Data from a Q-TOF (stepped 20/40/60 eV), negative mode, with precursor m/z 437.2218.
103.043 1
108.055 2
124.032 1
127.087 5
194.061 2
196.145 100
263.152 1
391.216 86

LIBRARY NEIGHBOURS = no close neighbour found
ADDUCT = [M+HCOO]-
CANDIDATE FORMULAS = C12H28N10O5 (-2.1 ppm), C20H29FN4O3 (+3.1 ppm), C18H29ClN8 (+8.2 ppm); 53 CHNOPSFCl formulas within 10 ppm
FORMULA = C20H29FN4O3
GROUPS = amide, methoxy, tertiary amine, urea, benzene ring, piperazine, pyrrolidine
SMILES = COc1ccc(CCNC(=O)N2CCN(C(=O)C3CCCN3C)CC2)cc1F
